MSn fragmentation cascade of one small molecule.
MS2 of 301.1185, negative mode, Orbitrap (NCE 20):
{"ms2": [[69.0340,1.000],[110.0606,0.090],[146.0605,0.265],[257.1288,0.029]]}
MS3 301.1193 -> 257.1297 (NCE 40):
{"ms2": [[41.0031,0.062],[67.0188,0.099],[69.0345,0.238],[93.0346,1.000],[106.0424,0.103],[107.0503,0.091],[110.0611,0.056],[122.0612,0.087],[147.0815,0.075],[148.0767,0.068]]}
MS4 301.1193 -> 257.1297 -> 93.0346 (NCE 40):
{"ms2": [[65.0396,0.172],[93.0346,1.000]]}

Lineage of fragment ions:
C16H17N2O4- -(CO2)-> C15H17N2O2- -(C9H12N2O)-> C6H5O-
- How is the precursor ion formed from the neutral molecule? [M-H]-
- What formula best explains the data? C16H18N2O4
- Give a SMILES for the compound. Cc1noc(C)c1CN1CCOc2ccccc2C1C(=O)O
